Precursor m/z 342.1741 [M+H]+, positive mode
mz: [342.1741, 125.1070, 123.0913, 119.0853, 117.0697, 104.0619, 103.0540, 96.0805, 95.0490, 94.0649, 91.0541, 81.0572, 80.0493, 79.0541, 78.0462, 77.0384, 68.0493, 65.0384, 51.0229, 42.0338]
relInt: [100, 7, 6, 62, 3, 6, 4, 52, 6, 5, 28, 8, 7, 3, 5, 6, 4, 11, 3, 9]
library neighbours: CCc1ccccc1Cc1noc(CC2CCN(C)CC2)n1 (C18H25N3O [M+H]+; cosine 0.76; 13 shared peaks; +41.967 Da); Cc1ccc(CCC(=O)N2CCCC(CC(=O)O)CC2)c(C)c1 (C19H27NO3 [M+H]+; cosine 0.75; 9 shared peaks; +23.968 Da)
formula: C18H23N5S
precursor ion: C18H24N5S+
fragments: 119.0853 C9H11+, 96.0805 C6H10N+, 91.0541 C7H7+, 65.0384 C5H5+, 42.0338 C2H4N+
smiles: Cc1ccc(Cc2nn3c(C4CCN(C)CC4)nnc3s2)cc1C
instrument: Orbitrap ID-X, MSn scans merged into one pseudo-MS2
collision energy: NCE 20/40/60 merged
